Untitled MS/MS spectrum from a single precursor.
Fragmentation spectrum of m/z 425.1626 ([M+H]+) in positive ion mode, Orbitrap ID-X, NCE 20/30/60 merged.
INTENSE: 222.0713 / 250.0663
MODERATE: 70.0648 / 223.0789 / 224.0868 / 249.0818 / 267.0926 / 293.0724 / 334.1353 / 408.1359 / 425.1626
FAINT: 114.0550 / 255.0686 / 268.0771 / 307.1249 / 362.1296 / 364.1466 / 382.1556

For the [M+H]+ case the neutral comes to 425.1626 - 1.0073 = 424.1553 Da.
Mass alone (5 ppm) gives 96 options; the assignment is C22H21FN4O4, error +1.5 ppm, RDBE 14.
Identify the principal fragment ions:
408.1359 C22H19FN3O4+, loss of ammonia (H3N)
334.1353 C20H17FN3O+, loss of C2H5NO3
293.0724 C17H10FN2O2+, loss of C5H12N2O2
267.0926 C16H12FN2O+, loss of C6H10N2O3
250.0663 C16H9FNO+, loss of C6H13N3O3
249.0818 C16H10FN2+, loss of C6H12N2O4
224.0868 C15H11FN+, loss of C7H11N3O4
223.0789 C15H10FN+, loss of C7H12N3O4
222.0713 C15H9FN+, loss of C7H13N3O4
The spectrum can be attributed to EiM08-22274, C22H21FN4O4, NC(=O)NCCCC(NC(=O)c1cc(-c2ccc(F)cc2)nc2ccccc12)C(=O)O.
